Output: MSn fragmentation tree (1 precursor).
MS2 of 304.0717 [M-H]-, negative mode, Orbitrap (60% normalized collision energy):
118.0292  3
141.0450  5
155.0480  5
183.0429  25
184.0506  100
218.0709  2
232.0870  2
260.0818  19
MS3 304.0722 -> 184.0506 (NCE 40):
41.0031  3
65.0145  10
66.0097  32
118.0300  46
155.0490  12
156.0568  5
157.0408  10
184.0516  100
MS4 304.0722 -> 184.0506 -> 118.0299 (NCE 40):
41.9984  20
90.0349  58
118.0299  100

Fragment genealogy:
C17H10N3O3- -(C7H4O2)-> C10H6N3O- -(C3H2N2)-> C7H4NO-
FORMULA: C17H11N3O3
CLASS: Benzene and substituted derivatives / Benzoic acids and derivatives
SMILES: O=C(O)c1cccc(Nc2ncnc3c2oc2ccccc23)c1
